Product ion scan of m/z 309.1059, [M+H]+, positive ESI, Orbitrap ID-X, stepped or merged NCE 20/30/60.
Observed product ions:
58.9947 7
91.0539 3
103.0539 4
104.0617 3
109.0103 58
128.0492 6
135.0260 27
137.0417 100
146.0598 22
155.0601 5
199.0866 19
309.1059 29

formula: C18H16N2OS
smiles: O=C(NCCSc1ccccc1)c1ccc2ccccc2n1
